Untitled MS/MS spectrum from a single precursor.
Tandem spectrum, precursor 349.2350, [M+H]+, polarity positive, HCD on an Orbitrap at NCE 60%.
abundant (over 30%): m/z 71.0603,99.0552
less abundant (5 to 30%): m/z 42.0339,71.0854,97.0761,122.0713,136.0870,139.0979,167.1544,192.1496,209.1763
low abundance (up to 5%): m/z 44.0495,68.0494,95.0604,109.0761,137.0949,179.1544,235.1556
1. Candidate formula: C17H28N6O2
2. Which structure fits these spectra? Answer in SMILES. CCCCCn1nc(C)c(C=NNC(=O)CC2NCCNC2=O)c1C
